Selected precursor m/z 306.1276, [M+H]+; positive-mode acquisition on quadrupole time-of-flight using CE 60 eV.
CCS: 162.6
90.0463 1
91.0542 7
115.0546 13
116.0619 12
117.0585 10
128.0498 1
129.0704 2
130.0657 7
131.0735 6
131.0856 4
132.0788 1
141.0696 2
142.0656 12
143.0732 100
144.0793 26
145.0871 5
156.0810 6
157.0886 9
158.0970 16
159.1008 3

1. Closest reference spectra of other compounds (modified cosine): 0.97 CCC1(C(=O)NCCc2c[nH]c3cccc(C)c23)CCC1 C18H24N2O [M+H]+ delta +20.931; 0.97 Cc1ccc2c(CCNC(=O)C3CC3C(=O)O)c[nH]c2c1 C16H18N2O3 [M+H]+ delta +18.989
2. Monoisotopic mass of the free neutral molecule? 305.1198
3. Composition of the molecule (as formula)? C15H19N3O2S
4. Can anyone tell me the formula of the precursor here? C15H20N3O2S+
5. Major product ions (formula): 158.0970 C11H12N+; 143.0732 C10H9N+; 115.0546 C9H7+
6. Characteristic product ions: 130.0657 = indolylmethyl (quinolinium)
7. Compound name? 3-cyano-N-[2-(7-methyl-1H-indol-3-yl)ethyl]propane-1-sulfonamide
8. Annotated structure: Cc1cccc2c(CCNS(=O)(=O)CCCC#N)c[nH]c12
